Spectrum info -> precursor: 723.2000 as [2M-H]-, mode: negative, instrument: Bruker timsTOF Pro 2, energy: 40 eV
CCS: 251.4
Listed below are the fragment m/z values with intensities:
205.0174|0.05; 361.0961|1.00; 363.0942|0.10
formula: C18H19ClN2O4
precursor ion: C36H37Cl2N4O8-
groups: carboxylic acid, amide, benzene ring, pyridine, aryl chloride
smiles: O=C(NCC(C(=O)O)C1CCOCC1)c1ccc(Cl)c2cccnc12
name: 3-[(5-chloroquinolin-8-yl)formamido]-2-(oxan-4-yl)propanoic acid
